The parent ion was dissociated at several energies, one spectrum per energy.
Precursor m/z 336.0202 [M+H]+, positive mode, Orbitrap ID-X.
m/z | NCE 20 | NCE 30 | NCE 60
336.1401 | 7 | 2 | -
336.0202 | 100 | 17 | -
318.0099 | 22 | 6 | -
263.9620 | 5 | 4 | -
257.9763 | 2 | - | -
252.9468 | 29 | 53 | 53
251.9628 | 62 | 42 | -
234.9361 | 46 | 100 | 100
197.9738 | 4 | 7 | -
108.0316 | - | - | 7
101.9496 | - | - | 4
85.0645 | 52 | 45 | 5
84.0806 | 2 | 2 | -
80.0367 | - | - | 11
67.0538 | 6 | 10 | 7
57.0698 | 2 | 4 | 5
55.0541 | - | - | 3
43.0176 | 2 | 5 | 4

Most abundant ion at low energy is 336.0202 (C10H15IN3O2+); at high energy it is 234.9361 (C5H4IN2O+).
Peak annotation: 318.0099 C10H13IN3O+; 251.9628 C5H7IN3O+; 234.9361 C5H4IN2O+; 85.0645 C5H9O+; 80.0367 C4H4N2+; 67.0538 C5H7+
What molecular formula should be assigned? C10H14IN3O2
Connectivity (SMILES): c1(C(=O)NCC2CCCO2)nn(C)cc1I
